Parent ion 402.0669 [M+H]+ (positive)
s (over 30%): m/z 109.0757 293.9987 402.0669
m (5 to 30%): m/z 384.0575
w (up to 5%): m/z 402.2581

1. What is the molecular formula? C19H16ClN3O3S
2. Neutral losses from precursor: H2O (water) to 384.0575
3. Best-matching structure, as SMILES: O=C(NCc1ccccn1)c1ccc(NS(=O)(=O)c2cccc(Cl)c2)cc1
4. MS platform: Orbitrap ID-X
5. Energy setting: NCE 20
